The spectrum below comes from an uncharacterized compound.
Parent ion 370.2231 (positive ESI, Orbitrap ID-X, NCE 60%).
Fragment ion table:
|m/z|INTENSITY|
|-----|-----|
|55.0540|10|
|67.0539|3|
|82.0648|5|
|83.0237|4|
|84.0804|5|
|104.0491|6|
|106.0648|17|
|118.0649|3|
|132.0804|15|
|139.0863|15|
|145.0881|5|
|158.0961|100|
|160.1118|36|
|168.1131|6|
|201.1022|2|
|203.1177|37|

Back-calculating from [M+H]+, 370.2231 - 1.0073 yields a neutral mass of 369.2158 Da.
Of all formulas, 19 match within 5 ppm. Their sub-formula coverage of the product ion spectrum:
C15H28ClN9 +0.6 ppm, 91%
C20H27N5O2 -1.8 ppm, 99%
C11H29FN9O2P -2.1 ppm, 71%
C18H26F3N5 +4.9 ppm, 76%
C17H28FN5O3 -4.9 ppm, 99%
Result: C20H27N5O2 (-1.8 ppm, RDBE 10). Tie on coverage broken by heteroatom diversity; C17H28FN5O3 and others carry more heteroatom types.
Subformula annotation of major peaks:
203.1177 C12H15N2O+, loss of C8H13N3O
160.1118 C11H14N+, loss of C9H14N4O2
158.0961 C11H12N+, loss of C9H16N4O2
139.0863 C7H11N2O+, loss of C13H17N3O
132.0804 C9H10N+, loss of C11H18N4O2
106.0648 C7H8N+, loss of C13H20N4O2
55.0540 C4H7+, loss of C16H21N5O2
Annotation: Cc1noc(C2CCCN(C(=O)NCC3CCN(c4ccccc4)C3)C2)n1, C20H27N5O2
